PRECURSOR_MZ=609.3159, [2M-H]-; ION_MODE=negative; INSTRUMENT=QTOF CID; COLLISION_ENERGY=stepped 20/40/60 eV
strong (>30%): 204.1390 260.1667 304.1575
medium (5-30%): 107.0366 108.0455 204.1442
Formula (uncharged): C17H23NO4
Fragment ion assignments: 304.1575 C17H22NO4-; 260.1667 C16H22NO2-; 204.1390 C13H18NO-
What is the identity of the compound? 2-{[2-(cyclohexylmethoxy)phenyl]carbamoyl}-2-methylacetic acid
SMILES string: CC(C(=O)O)C(=O)Nc1ccccc1OCC1CCCCC1
